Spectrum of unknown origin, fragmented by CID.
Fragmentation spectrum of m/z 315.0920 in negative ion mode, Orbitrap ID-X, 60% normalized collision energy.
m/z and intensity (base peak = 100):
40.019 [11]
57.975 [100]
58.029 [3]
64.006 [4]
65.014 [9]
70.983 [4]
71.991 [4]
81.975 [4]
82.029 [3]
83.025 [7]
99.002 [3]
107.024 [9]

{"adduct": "[M-H]-", "neutral_mass": "316.0994", "fragments": "81.975 C3NS-, 40.019 C2H2N-", "formula": "C15H16N4O2S", "rdbe": "10", "smiles": "CC(=O)Nc1nc(C(=O)Nc2ccc3c(c2)N(C)CC3)cs1"}
